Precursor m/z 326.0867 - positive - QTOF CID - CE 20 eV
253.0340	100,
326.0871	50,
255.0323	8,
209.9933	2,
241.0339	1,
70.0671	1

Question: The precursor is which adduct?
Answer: [M+H]+
Question: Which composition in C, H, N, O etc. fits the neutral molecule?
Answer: C14H20BrN3O
Question: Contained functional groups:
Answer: amide, tertiary amine, aniline nitrogen, benzene ring, piperazine, aryl bromide
Question: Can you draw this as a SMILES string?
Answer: CNC(=O)CCN1CCN(c2cccc(Br)c2)CC1
